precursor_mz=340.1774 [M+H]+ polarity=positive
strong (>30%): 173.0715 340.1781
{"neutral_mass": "339.1695", "formula": "C18H21N5O2", "fragments": "173.0715 C10H9N2O+", "smiles": "Cc1noc(C2CCN(C(=O)c3ccc4c(c3)nc(C)n4C)CC2)n1", "instrument": "Bruker timsTOF Pro 2", "collision_energy": "20 eV", "ccs": "193.5"}
